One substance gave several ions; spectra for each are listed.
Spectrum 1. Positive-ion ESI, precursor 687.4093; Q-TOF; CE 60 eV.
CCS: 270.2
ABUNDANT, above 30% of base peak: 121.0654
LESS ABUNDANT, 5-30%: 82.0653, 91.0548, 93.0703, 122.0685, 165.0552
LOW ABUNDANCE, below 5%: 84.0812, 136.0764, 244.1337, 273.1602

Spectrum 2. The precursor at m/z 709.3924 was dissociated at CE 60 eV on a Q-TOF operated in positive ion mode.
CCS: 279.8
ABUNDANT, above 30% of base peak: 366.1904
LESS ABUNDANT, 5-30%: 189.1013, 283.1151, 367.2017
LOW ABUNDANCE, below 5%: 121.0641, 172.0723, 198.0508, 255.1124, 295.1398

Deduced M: 343.2010 from 687.4093 as [2M+H]+; 343.2016 from 709.3924 as [2M+Na]+.
Formula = C18H25N5O2
Fragments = from the [2M+H]+ precursor, 121.0654 C8H9O+; 93.0703 C7H9+; 91.0548 C7H7+; 84.0812 C5H10N+; 82.0653 C5H8N+
Smiles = COc1ccccc1CN(C)C(=O)c1nnn(C2CCNCC2)c1C
Name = N-[(2-methoxyphenyl)methyl]-N,5-dimethyl-1-(piperidin-4-yl)-1H-1,2,3-triazole-4-carboxamide
